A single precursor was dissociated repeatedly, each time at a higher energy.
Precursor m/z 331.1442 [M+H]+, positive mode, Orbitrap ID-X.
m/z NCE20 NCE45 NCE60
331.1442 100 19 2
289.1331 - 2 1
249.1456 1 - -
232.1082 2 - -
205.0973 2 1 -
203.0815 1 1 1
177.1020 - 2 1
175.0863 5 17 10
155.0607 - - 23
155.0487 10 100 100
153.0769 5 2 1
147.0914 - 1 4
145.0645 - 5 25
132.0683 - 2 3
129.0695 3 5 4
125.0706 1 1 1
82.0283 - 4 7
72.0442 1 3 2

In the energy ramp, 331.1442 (C21H19N2O2+) starts as the base peak and 155.0487 (C11H7O+) ends as it.
Fragments	175.0863 C10H11N2O+, 155.0607 C10H7N2+, 155.0487 C11H7O+, 145.0645 C10H9O+
Formula	C21H18N2O2
Smiles	CN1C(=O)CCc2cc(NC(=O)c3cccc4ccccc34)ccc21
